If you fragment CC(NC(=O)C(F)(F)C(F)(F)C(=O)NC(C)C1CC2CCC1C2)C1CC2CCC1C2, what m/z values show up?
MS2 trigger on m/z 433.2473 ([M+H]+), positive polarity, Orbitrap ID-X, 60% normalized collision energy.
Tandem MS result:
Large, over 30% | 81.0694 [C6H9+]
Medium, 5 to 30% | 67.0538 [C5H7+] / 79.0538 [C6H7+] / 123.1163 [C9H15+]
